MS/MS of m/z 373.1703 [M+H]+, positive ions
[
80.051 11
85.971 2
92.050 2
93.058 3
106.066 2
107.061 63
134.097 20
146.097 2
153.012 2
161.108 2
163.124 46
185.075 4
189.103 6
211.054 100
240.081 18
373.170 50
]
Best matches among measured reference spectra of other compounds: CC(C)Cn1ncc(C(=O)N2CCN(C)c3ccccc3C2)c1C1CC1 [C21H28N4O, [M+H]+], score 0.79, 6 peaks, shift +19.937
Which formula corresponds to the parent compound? C19H24N4O2S
SMILES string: CC1(C)CN(C(=O)Nc2ncc(C3CCOCC3)s2)C1c1ccncc1
Instrument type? Bruker timsTOF Pro 2
CE: 20/40/60 eV combined
Collision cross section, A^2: 203.4
